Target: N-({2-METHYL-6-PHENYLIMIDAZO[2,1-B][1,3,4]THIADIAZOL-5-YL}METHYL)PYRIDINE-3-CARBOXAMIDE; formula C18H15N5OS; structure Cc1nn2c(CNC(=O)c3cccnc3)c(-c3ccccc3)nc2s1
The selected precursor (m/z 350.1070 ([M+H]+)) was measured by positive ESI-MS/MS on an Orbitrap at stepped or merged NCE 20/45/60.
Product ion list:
78.033:117 = C5H4N+
106.028:185 = C6H4NO+
128.049:68
146.060:144
187.032:672
216.059:117 = C11H10N3S+
228.059:1000 = C12H10N3S+
350.107:804 = C18H16N5OS+
